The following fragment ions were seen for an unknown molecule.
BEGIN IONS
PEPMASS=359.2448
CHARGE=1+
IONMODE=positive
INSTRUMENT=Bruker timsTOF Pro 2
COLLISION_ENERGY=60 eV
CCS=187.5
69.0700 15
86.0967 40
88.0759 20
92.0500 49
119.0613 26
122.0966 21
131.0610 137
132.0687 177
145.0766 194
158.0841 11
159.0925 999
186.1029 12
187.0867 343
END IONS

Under [M+H]+, neutral M equals 359.2448 - 1.0073 = 358.2375 Da.
formula_candidates=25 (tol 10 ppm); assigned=C20H30N4O2; error=+1.8 ppm; rdbe=8
So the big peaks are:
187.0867 C11H11N2O+, loss of C9H20N2O
159.0925 C10H11N2+, loss of C10H20N2O2
145.0766 C9H9N2+, loss of C11H22N2O2
132.0687 C8H8N2+, loss of C12H23N2O2
131.0610 C8H7N2+, loss of C12H24N2O2
The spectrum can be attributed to 4-(1H-1,3-benzodiazol-2-yl)-N-[2-methyl-2-(morpholin-4-yl)butyl]butanamide, C20H30N4O2, CCC(C)(CNC(=O)CCCc1nc2ccccc2[nH]1)N1CCOCC1.
